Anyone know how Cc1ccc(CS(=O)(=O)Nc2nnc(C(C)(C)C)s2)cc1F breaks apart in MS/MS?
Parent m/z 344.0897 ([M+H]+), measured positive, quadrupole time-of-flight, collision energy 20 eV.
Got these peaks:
123.061 48 C8H8F+
158.075 9
280.128 100
344.090 18 C14H19FN3O2S2+
